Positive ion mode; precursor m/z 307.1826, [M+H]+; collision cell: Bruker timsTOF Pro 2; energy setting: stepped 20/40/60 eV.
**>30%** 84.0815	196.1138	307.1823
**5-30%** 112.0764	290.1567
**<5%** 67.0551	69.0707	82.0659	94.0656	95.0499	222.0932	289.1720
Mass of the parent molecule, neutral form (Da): 306.1744. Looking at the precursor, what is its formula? C17H24FN2O2+. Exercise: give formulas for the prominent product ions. 290.1567 C17H21FNO2+, 196.1138 C11H15FNO+, 112.0764 C6H10NO+, 84.0815 C5H10N+, 67.0551 C5H7+. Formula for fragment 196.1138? C11H15FNO+. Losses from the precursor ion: H3N (ammonia) to 290.1567. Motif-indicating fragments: 84.0815 = tetrahydropyridinium (piperidine type). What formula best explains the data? C17H23FN2O2. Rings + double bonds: 7. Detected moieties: amide; primary amine; benzene ring; piperidine; aryl fluoride. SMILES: NC1CCCC1C(=O)N1CCC(Oc2ccc(F)cc2)CC1.
